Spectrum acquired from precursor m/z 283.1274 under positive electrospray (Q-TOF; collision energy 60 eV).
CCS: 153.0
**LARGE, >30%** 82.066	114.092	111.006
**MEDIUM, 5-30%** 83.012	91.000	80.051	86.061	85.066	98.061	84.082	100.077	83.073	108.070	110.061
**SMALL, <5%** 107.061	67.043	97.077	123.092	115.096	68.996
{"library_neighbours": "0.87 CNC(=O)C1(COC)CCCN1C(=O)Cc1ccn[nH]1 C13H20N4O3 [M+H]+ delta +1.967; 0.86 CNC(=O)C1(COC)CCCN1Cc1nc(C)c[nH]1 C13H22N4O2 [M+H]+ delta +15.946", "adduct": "[M+H]+", "formula": "C11H17F3N2O3", "precursor_ion": "C11H18F3N2O3+", "fragments": "114.092 C6H12NO+; 111.006 C3H2F3O+; 91.000 C3HF2O+; 83.012 C2H2F3+; 82.066 C5H8N+", "name": "2-(methoxymethyl)-N-methyl-1-(3,3,3-trifluoropropanoyl)pyrrolidine-2-carboxamide", "smiles": "CNC(=O)C1(COC)CCCN1C(=O)CC(F)(F)F"}
